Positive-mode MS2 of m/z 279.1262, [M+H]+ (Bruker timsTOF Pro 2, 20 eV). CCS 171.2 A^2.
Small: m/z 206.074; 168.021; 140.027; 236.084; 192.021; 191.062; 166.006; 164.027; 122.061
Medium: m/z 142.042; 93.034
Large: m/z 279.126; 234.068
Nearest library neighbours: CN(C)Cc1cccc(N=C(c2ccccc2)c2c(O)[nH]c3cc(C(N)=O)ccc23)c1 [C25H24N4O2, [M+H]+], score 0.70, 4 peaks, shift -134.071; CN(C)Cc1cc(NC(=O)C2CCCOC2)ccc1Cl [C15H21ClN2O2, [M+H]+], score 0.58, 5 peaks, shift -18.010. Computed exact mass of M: 278.1186. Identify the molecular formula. C15H19ClN2O. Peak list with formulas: 234.068 C13H13ClNO+, 142.042 C7H9ClN+, 93.034 C6H5O+. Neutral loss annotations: C2H7N (dimethylamine or ethylamine) to 234.068. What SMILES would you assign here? CN(C)Cc1cc(NC(=O)C2CC=CC2)ccc1Cl.
